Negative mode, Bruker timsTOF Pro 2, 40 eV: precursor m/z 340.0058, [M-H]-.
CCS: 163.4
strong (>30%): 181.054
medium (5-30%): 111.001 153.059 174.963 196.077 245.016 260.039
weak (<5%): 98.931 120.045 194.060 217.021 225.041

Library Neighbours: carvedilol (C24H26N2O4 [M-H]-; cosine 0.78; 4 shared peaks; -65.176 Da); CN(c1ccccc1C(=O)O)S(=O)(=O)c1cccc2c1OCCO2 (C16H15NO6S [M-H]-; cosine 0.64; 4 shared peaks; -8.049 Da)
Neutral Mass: 341.0125
Formula: C14H12ClNO5S
Precursor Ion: C14H11ClNO5S-
Smiles: CN(c1cccc(O)c1)S(=O)(=O)c1ccc(C(=O)O)cc1Cl
